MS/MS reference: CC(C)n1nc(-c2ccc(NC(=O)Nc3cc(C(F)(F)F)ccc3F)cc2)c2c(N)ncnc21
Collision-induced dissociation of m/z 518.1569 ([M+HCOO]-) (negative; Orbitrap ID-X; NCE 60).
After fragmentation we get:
# +++ over 30%
178.0280,293.1147,251.0677,224.0811,267.1354 [C14H15N6-]
# ++ 5 to 30%
224.0568,250.0599,225.0886 [C11H9N6-],159.0674 [C8H7N4-],249.0521
# + up to 5%
158.0217,161.0829 [C8H9N4-]
